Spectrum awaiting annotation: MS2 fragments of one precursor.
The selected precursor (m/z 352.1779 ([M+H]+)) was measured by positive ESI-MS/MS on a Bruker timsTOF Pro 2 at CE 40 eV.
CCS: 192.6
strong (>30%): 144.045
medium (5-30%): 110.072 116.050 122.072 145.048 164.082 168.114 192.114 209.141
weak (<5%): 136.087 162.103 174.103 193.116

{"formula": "C19H21N5O2", "groups": "amide, aniline nitrogen, benzene ring, indole, pyrimidine", "name": "N-[(3S,4S)-3-[(2-methylpyrimidin-4-yl)amino]oxan-4-yl]-1H-indole-6-carboxamide", "smiles": "Cc1nccc(NC2COCCC2NC(=O)c2ccc3cc[nH]c3c2)n1"}
